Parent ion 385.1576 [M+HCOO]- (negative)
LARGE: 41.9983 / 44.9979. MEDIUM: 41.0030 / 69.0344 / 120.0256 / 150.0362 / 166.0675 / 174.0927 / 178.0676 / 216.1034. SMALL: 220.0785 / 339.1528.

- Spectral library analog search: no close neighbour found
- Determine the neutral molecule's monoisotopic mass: 340.1587
- Based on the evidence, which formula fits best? C20H21FN2O2
- Molecular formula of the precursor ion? C21H22FN2O4-
- Which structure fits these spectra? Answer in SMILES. C1C(C(=O)CNc2ccc(F)cc2)CC(=O)N1Cc1ccc(C)cc1
- Instrument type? Orbitrap ID-X
- Energy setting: NCE 60
